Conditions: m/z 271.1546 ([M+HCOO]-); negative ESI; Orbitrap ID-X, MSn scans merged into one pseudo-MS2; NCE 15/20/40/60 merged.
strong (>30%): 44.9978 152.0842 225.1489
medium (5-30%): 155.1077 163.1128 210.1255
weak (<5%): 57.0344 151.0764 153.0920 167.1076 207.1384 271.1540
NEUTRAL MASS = 226.1569
FORMULA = C13H22O3
NEUTRAL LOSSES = CH2O2 (formic acid from the adduct) to 225.1489
CLASS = Prenol lipids / Sesquiterpenoids
GROUPS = ketone, alcohol
SMILES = CC1=CC(=O)CC(C)(C)C1(O)CCC(C)O
NAME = Dihydrovomifoliol
